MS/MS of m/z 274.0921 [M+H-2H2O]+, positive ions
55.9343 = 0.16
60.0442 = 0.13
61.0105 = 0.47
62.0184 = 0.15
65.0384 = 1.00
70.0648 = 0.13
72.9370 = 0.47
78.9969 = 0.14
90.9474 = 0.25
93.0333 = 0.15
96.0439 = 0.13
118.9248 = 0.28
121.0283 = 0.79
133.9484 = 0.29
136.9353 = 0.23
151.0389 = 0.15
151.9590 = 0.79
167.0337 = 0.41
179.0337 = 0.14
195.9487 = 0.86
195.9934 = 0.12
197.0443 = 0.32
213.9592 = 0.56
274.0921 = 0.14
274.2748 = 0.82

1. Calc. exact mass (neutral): 309.1060
2. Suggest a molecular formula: C11H19NO9
3. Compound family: Carbohydrates and carbohydrate conjugates
4. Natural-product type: Carbohydrates > Aminosugars and aminoglycosides
5. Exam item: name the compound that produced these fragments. N-acetylneuraminic acid
6. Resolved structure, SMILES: O=C(O)C1(O)CC(O)C(NC(C)=O)C(C(O)C(O)CO)O1
7. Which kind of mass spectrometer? Orbitrap ID-X, MSn scans merged into one pseudo-MS2
8. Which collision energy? stepped or merged NCE 20/30/40/60
